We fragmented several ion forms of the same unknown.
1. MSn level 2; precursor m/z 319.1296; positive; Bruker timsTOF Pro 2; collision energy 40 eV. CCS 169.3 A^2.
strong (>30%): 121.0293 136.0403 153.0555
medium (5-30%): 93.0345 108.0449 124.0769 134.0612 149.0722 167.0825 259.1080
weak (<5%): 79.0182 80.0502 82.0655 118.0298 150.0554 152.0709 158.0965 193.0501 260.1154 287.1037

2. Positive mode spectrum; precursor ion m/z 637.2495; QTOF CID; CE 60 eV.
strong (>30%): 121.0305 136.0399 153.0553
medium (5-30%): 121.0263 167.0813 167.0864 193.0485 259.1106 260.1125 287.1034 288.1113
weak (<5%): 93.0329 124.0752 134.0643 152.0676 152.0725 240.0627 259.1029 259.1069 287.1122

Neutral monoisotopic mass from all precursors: 318.1223 from 319.1296 as [M+H]+; 318.1211 from 637.2495 as [2M+H]+.
FORMULA	C16H18N2O5
FRAGMENTS	from the [2M+H]+ precursor, 287.1034 C15H15N2O4+; 153.0553 C8H9O3+; 136.0399 C7H6NO2+; 121.0305 C7H5O2+; 93.0329 C6H5O+
SMILES	COC(=O)c1cc(CN(C)C(=O)c2ccc(O)nc2C)oc1C
